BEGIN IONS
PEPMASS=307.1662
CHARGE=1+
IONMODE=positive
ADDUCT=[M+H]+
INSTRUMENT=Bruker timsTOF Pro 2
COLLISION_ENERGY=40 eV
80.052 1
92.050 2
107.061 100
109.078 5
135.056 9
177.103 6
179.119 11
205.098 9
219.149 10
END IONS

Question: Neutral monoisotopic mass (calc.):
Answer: 306.1580
Question: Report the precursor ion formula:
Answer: C16H23N2O4+
Question: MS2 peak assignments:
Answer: 219.149 C13H19N2O+; 205.098 C11H13N2O2+; 179.119 C10H15N2O+; 177.103 C10H13N2O+; 135.056 C7H7N2O+; 109.078 C6H9N2+; 107.061 C6H7N2+
Question: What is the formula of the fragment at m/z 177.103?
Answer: C10H13N2O+
Question: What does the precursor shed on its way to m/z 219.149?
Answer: C3H4O3
Question: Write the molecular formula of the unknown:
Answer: C16H22N2O4
Question: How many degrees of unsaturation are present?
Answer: 7
Question: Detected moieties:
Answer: carboxylic acid; amide; benzene ring
Question: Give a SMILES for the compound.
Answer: CC(C)C(=O)Nc1ccc(NC(=O)CC(C)(C)C(=O)O)cc1
